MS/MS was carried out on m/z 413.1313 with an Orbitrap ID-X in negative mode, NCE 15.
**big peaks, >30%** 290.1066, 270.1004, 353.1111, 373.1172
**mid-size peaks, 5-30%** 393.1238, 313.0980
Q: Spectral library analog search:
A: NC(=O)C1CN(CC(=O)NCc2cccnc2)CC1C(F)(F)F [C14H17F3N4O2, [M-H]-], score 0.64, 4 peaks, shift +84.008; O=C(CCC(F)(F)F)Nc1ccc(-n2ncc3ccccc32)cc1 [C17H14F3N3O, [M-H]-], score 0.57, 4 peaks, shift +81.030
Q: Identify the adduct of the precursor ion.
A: [M-H]-
Q: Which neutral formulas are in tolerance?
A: C9H23Cl2F3N10O (+0.1 ppm), C17H20F6N2O3 (+1.8 ppm), C14H25Cl2F5N4 (+2.3 ppm), C19H20FN6O2P (+4.0 ppm), C15H27ClN2O9 (-4.7 ppm); 91 CHNOPSFCl formulas within 5 ppm
Q: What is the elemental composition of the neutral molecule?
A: C17H20F6N2O3
Q: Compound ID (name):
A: flecainide
Q: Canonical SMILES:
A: O=C(NCC1CCCCN1)c1cc(OCC(F)(F)F)ccc1OCC(F)(F)F
